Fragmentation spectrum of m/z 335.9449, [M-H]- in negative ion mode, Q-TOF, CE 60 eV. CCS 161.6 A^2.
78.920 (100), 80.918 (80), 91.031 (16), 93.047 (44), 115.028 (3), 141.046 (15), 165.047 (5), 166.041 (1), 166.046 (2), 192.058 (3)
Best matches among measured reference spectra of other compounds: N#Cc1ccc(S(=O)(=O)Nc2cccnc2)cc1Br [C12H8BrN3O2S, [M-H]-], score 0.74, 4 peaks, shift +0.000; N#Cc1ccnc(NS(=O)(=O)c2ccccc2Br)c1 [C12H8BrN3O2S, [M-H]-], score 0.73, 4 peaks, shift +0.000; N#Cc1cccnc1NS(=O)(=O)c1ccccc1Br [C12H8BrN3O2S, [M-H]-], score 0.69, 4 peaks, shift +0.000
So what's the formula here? C12H8BrN3O2S
Which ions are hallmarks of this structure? 78.920 = bromide
Which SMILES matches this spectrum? N#Cc1ccc(S(=O)(=O)Nc2ccccn2)cc1Br
